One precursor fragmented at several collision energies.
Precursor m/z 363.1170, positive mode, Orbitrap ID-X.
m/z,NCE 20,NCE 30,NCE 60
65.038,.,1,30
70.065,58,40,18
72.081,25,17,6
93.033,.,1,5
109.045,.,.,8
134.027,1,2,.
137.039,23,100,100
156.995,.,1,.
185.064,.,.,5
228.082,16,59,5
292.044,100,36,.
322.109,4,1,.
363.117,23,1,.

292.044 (C14H11FNO3S+) is most intense at low collision energy but is overtaken by 137.039 (C8H6FO+) at high collision energy.
Q: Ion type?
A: [M+H]+
Q: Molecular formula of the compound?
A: C18H19FN2O3S
Q: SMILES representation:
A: Cc1cc(C(=O)Nc2ccc(S(=O)(=O)N3CCCC3)cc2)ccc1F
